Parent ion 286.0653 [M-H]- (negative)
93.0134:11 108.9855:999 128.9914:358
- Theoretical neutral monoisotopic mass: 287.0724
- Possible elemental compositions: C13H15ClFNO3 (+0.4 ppm), C11H17ClF3NS (+1.2 ppm), C10H14F4NO2P (+9.6 ppm), C9H11ClFN7O (+9.8 ppm); 41 CHNOPSFCl formulas within 10 ppm
- Suggest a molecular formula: C13H15ClFNO3
- Any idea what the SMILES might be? CC(C)N(CCC(=O)O)C(=O)c1ccc(Cl)c(F)c1
- Name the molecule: 3-[1-(4-chloro-3-fluorophenyl)-N-(propan-2-yl)formamido]propanoic acid
- Instrument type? Bruker timsTOF Pro 2
- Collision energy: 60 eV
- Collision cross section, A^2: 166.1
